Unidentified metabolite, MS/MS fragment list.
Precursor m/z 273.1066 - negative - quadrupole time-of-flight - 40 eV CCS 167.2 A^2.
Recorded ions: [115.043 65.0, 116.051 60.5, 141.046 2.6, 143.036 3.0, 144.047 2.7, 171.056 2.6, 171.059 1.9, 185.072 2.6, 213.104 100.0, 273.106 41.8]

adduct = [M-H]-
neutral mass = 274.1140
fragments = 213.104 C13H13N2O-, 116.051 C8H6N-, 115.043 C8H5N-
formula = C15H18N2OS
rdbe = 8
smiles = c1c[nH]c2ccc(C(=O)N3CCSC(C)(C)C3)cc12
